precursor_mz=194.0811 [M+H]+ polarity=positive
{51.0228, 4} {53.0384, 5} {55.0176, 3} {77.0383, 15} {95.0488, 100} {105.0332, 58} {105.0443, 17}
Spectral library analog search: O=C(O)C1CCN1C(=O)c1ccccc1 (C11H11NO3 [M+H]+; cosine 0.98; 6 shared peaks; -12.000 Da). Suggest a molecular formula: C10H11NO3. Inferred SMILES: O=C(O)CCNC(=O)c1ccccc1. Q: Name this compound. Betamipron. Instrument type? Orbitrap ID-X. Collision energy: NCE 60%.
